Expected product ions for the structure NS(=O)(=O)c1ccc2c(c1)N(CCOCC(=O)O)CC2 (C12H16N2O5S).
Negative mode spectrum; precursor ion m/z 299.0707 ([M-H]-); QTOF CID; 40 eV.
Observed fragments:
strong (>30%): 195.0236 196.0304 197.0384
medium (5-30%): 75.0089 169.0202 209.0383 223.0553 255.0797
CCS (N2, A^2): 163.5
